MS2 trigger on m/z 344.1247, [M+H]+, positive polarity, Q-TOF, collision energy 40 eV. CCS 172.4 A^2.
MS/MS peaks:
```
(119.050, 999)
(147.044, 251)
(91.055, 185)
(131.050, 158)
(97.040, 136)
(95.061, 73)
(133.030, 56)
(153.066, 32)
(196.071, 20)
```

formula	C17H17N3O5
smiles	O=C(C1Cc2ccccc2C(=O)O1)N1CC(OCc2nc(C)no2)C1
